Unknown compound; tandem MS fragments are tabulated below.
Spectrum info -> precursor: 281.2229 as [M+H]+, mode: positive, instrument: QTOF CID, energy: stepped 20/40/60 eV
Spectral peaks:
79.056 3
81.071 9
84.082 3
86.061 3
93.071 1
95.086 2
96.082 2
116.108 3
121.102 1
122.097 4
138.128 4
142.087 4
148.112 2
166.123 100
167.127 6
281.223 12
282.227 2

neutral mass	280.2151
precursor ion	C16H29N2O2+
fragments	166.123 C10H16NO+; 142.087 C7H12NO2+; 138.128 C9H16N+; 122.097 C8H12N+; 81.071 C6H9+
diagnostic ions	84.082 = tetrahydropyridinium (piperidine type)
formula	C16H28N2O2
rdbe	4
groups	methoxy; urea; piperidine; pyrrolidine
smiles	COC1CCN(C(=O)N2CCCC23CCCCC3)CC1
